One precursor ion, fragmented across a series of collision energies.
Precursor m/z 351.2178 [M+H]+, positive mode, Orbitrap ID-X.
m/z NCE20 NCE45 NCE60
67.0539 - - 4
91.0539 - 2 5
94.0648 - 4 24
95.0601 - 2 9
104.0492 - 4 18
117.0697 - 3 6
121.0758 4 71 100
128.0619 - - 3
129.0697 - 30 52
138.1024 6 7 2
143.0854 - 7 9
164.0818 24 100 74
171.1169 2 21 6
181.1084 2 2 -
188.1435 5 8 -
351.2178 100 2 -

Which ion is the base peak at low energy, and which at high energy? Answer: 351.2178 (C21H27N4O+) and 121.0758 (C7H9N2+), respectively.
Q: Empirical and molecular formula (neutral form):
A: C21H26N4O
Q: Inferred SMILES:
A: O=C(NC1CCc2nc[nH]c2C1)NC1C2CCC1Cc1ccccc1C2
